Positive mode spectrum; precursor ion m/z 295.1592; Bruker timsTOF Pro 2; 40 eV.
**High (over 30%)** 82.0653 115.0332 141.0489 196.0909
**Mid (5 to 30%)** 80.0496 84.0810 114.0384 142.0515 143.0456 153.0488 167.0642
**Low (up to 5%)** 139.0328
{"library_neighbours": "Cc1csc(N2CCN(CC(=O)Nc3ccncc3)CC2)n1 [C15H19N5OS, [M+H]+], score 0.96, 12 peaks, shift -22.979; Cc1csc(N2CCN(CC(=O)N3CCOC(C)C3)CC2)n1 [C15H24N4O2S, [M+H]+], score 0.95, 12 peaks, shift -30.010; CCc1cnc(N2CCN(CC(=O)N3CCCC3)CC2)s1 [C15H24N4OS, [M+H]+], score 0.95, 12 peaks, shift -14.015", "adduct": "[M+H]+", "formula": "C14H22N4OS", "smiles": "Cc1csc(N2CCN(CC(=O)N3CCCC3)CC2)n1"}
